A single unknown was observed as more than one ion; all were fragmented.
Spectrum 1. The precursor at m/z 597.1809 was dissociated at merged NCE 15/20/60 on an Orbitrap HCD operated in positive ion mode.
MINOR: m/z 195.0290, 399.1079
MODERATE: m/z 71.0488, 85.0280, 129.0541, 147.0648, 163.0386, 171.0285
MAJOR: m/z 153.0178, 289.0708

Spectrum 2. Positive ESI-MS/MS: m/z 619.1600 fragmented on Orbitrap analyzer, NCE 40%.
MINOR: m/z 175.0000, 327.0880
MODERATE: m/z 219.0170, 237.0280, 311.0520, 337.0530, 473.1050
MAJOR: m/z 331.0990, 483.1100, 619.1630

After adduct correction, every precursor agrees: 596.1736 from 597.1809 as [M+H]+; 596.1708 from 619.1600 as [M+Na]+.
Molecular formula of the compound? C27H32O15. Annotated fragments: from the [M+H]+ precursor, 289.0708 C15H13O6+, 163.0386 C9H7O3+, 153.0178 C7H5O4+, 85.0280 C4H5O2+, 71.0488 C4H7O+. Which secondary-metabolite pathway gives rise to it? Shikimates and Phenylpropanoids / Flavonoids / Flavanones. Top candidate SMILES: c1(O)cc(OC2OC(CO)C(O)C(O)C2OC2OC(C)C(O)C(O)C2O)cc2c1C(=O)CC(c1ccc(O)c(O)c1)O2. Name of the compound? Neoeriocitrin.
